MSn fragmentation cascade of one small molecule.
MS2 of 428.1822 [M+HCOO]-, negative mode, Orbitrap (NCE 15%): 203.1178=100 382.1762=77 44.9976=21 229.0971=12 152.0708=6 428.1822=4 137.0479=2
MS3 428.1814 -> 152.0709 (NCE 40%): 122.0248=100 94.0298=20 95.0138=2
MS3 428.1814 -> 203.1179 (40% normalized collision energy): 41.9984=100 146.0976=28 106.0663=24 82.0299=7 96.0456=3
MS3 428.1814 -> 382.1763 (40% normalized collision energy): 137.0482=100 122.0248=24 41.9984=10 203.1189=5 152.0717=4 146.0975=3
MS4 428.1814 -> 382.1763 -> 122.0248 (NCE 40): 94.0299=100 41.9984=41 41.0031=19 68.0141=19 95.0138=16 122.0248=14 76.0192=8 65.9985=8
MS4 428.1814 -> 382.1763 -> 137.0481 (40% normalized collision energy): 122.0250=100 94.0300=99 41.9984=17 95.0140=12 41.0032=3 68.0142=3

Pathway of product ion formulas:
C22H26N3O6- -(C14H16N2O4)-> C8H10NO2-
C22H26N3O6- -(C10H11NO5)-> C12H15N2O-
C22H26N3O6- -(CH2O2)-> C21H24N3O4- -(C15H20N2O2)-> C6H4NO2-
C22H26N3O6- -(CH2O2)-> C21H24N3O4- -(C14H17N2O2)-> C7H7NO2-
Proposed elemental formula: C21H25N3O4
Connectivity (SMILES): COc1ccc(NC(=O)NCC2CC(=O)N(c3ccc(C)cc3)C2)cc1OC
